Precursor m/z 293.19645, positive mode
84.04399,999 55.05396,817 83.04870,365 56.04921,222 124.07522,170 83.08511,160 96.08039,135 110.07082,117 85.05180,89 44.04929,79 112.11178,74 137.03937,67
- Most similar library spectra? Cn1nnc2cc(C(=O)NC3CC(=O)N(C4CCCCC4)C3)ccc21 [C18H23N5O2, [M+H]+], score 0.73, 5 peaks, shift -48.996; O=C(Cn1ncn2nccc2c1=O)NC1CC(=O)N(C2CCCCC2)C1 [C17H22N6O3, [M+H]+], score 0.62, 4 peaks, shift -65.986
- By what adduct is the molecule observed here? [M+H]+
- Exact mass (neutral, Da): 292.1899
- Which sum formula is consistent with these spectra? C15H24N4O2
- Deduced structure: O=C1C(n2cc(CCCO)nn2)CCN1C1CCCCC1
- Instrument: Orbitrap ID-X
- Collision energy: NCE 60%
